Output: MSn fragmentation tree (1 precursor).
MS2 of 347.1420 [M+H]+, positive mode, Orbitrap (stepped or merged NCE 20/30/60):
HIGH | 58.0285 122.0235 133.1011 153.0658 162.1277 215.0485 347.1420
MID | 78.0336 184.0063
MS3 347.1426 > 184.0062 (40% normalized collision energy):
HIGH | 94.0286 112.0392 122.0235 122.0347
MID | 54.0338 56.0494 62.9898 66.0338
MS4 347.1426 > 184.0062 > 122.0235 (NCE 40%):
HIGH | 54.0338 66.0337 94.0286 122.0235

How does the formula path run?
C18H23N2O3S+ -(C11H17N)-> C7H6NO3S+ -(CH2OS)-> C6H4NO2+
Composition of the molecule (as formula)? C18H22N2O3S. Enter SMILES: Cc1ccc(C)c(C(C)N(C)C(=O)c2ccc(S(C)(=O)=O)nc2)c1.
